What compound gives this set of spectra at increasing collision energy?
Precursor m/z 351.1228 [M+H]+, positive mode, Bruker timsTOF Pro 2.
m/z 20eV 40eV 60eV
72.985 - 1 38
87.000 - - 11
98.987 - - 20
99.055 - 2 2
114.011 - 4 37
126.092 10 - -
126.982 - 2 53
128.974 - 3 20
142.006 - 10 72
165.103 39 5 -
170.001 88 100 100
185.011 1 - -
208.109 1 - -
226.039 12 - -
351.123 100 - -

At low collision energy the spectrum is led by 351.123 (C16H20ClN4O3+); at high energy, 170.001 (C7H5ClNO2+) takes over.
What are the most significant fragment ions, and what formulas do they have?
170.001 C7H5ClNO2+, 165.103 C9H13N2O+, 142.006 C6H5ClNO+, 126.092 C7H12NO+, 114.011 C5H5ClN+, 98.987 C4H2ClN+
Proposed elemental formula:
C16H19ClN4O3
In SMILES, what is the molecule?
COc1ncc(C(=O)NC2CCC(Cc3nnc(C)o3)C2)cc1Cl
Name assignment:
5-chloro-6-methoxy-N-[(1S,3R)-3-[(5-methyl-1,3,4-oxadiazol-2-yl)methyl]cyclopentyl]pyridine-3-carboxamide
